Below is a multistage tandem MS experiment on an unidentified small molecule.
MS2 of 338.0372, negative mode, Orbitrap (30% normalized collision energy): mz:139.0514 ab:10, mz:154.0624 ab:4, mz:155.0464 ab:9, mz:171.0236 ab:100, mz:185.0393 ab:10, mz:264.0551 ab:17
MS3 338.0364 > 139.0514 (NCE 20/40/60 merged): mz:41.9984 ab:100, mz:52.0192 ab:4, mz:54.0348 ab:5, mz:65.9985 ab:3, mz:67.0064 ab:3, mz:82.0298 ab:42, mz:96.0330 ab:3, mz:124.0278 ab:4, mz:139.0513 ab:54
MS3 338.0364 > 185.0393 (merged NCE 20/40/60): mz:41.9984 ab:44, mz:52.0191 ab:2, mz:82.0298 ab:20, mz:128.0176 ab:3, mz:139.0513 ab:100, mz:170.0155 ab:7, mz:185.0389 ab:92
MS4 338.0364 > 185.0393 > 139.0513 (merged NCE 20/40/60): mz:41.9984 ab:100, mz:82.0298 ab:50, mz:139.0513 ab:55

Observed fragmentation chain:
C14H13ClN3O3S- -(C8H6ClNOS)-> C6H7N2O2-
C14H13ClN3O3S- -(C7H4ClNO)-> C7H9N2O2S- -(CH2S)-> C6H7N2O2-
Name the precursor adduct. [M-H]-. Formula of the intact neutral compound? C14H14ClN3O3S. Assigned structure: Cn1c(SCC(=O)Nc2ccc(Cl)cc2)cc(=O)n(C)c1=O.
